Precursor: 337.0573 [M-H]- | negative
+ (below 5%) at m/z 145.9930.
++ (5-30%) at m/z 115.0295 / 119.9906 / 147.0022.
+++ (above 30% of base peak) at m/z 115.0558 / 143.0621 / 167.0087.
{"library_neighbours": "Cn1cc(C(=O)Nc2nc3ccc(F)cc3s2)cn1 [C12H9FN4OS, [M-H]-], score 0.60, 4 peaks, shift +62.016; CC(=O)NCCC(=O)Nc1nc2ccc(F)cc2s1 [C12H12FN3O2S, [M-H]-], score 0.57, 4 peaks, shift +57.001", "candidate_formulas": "C17H11FN4OS (+2.4 ppm), C9H15F5N4S2 (-3.7 ppm), C14H17F3O2S2 (+7.0 ppm); 109 CHNOPSFCl formulas within 10 ppm", "formula": "C17H11FN4OS", "groups": "amide; benzene ring; pyrazole; thiazole; aryl fluoride", "smiles": "O=C(Nc1nc2ccc(F)cc2s1)c1c[nH]nc1-c1ccccc1", "instrument": "Bruker timsTOF Pro 2", "collision_energy": "60 eV", "ccs": "178.8"}
